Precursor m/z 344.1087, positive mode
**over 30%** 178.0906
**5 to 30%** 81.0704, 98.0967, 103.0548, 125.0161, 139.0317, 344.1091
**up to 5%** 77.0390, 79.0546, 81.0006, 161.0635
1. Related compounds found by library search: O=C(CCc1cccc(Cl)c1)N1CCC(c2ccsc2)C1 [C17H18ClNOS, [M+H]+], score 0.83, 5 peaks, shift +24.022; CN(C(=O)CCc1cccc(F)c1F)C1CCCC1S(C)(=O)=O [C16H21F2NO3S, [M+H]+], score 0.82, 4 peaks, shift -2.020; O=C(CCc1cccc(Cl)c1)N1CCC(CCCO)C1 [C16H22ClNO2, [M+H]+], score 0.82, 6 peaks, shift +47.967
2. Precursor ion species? [M+H]+
3. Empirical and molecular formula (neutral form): C16H22ClNO3S
4. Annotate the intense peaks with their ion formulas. 178.0906 C7H16NO2S+, 139.0317 C8H8Cl+, 125.0161 C7H6Cl+, 103.0548 C8H7+, 81.0704 C6H9+
5. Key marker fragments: 125.0161 = chlorobenzyl
6. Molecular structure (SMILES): C1CCC(NC(=O)CCc2ccc(Cl)cc2)C(S(C)(=O)=O)C1
7. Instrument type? Bruker timsTOF Pro 2
8. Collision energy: 20/40/60 eV combined
9. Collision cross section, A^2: 171.8
